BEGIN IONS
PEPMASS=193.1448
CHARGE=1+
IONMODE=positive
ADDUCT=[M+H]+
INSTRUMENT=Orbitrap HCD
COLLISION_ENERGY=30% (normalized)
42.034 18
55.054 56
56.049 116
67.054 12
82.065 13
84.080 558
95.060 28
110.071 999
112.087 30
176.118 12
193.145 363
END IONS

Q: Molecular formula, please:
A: C10H16N4
Q: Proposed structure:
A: Cc1cc(NC2CCNCC2)ncn1
Q: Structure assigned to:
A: 6-methyl-N-(piperidin-4-yl)pyrimidin-4-amine
